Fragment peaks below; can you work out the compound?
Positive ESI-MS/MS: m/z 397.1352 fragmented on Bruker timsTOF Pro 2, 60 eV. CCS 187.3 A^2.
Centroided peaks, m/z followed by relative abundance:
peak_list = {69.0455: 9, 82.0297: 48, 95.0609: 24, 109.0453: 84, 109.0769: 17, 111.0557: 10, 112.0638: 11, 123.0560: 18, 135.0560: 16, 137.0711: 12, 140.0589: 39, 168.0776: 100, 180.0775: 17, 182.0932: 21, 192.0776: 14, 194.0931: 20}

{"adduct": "[M+H]+", "formula": "C17H21FN4O4S", "smiles": "Cc1ccc(F)cc1S(=O)(=O)NC1CCN(c2cc(=O)n(C)c(=O)n2C)C1"}
